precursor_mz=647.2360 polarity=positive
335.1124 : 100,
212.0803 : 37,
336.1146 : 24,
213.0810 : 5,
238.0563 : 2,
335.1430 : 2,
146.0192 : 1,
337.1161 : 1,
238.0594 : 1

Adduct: [2M+Na]+
Neutral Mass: 312.1222
Formula: C16H16N4O3
Name: 3-[(furan-2-yl)methyl]-1-[(3-methyl-4-oxo-3,4-dihydroquinazolin-2-yl)methyl]urea
Smiles: Cn1c(CNC(=O)NCc2ccco2)nc2ccccc2c1=O
Instrument: Bruker timsTOF Pro 2
Collision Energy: 40 eV
Ccs: 232.6
